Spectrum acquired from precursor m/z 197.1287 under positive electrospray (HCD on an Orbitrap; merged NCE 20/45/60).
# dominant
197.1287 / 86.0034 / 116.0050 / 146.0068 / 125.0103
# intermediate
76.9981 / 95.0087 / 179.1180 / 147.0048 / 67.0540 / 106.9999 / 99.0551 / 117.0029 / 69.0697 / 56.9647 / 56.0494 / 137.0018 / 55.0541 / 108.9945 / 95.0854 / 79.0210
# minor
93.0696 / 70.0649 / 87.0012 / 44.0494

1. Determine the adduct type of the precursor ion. [M+H-H2O]+
2. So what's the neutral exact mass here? 214.1317
3. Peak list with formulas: 179.1180 C10H15N2O+, 99.0551 C4H7N2O+, 69.0697 C5H9+, 67.0540 C5H7+, 56.0494 C3H6N+
4. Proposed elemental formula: C10H18N2O3
5. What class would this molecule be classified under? Fatty Acyls / Fatty acids and conjugates
6. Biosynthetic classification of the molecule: Alkaloids; Histidine alkaloids; Imidazole alkaloids
7. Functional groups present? carboxylic acid, urea
8. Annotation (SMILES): CC1NC(=O)NC1CCCCCC(=O)O
9. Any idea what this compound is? d-Desthiobiotin
